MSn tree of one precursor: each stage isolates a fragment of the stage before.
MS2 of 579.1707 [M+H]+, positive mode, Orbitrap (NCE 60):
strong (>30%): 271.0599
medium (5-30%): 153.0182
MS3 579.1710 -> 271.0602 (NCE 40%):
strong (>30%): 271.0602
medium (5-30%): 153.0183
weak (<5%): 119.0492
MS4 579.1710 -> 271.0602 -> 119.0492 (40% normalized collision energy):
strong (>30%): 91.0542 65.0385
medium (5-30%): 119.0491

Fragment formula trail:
C27H31O14+ -(C12H20O9)-> C15H11O5+ -(C7H4O4)-> C8H7O+
Q: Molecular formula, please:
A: C27H30O14
Q: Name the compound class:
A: Phenylpropanoids and polyketides > Flavonoids > Flavonoid glycosides
Q: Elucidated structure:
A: CC1OC(Oc2ccc(-c3cc(=O)c4c(O)cc(OC5OC(CO)C(O)C(O)C5O)cc4o3)cc2)C(O)C(O)C1O
